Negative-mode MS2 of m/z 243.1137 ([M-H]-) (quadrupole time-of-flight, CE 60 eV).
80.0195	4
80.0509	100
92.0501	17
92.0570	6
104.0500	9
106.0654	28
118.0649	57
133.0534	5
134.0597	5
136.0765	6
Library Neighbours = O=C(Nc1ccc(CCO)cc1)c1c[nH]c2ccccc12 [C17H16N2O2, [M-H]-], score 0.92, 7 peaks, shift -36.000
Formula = C14H16N2O2
Smiles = Cc1[nH]ccc1C(=O)Nc1ccc(CCO)cc1
